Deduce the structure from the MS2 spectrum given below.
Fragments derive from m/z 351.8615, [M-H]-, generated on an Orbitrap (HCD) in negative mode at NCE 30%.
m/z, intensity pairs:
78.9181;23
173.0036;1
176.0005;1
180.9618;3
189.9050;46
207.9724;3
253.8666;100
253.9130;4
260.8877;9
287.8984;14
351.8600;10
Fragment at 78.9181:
Br-
Which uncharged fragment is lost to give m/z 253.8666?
C3H2N2S
Which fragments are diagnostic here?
78.9181 = bromide
Give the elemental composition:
C8H5BrClN3O2S2
How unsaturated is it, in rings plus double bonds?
7
Translate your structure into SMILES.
O=S(=O)(Nc1nccs1)c1cnc(Cl)c(Br)c1
